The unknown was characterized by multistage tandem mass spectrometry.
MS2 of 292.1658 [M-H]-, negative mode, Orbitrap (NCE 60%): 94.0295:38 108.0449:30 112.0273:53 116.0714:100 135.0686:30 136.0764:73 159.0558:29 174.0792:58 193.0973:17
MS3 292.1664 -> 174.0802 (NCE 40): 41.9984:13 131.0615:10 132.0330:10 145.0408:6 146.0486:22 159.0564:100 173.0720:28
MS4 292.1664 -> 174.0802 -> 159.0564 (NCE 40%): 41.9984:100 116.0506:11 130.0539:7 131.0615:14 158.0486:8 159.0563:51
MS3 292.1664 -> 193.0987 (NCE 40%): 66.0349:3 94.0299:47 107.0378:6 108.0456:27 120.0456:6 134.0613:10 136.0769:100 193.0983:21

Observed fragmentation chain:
C15H22N3O3- -(C5H12NO2)-> C10H10N2O- -(CH3)-> C9H7N2O-
C15H22N3O3- -(C5H9NO)-> C10H13N2O2-
1. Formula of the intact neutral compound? C15H23N3O3
2. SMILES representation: CNC(=O)C(NC(=O)c1ccc(C(C)C)[nH]c1=O)C(C)C
